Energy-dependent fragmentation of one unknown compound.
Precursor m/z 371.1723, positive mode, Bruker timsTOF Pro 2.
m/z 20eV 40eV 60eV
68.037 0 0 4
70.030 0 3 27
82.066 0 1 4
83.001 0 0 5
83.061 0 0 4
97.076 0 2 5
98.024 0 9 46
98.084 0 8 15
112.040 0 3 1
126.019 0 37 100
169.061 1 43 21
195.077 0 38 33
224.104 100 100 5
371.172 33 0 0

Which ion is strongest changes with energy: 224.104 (C10H14N3O3+) at the low end, 126.019 (C5H4NO3+) at the high end.
{"adduct": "[M+H]+", "fragments": "224.104 C10H14N3O3+, 195.077 C9H11N2O3+, 169.061 C7H9N2O3+, 126.019 C5H4NO3+, 98.084 C5H10N2+, 98.024 C4H4NO2+, 70.030 C3H4NO+", "formula": "C19H22N4O4", "smiles": "COc1cc(C(=O)N2CCN(CC(=O)N3CCc4ccccc43)CC2)on1"}
